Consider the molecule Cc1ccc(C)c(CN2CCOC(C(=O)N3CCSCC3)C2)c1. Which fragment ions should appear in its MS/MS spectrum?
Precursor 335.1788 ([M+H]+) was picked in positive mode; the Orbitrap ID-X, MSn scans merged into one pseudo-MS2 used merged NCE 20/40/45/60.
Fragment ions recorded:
- abundant: 119.085,335.179
- less abundant: 91.054,65.038,117.070,77.038,104.062,95.049
- low abundance: 78.046,103.054,115.054,79.054,51.023
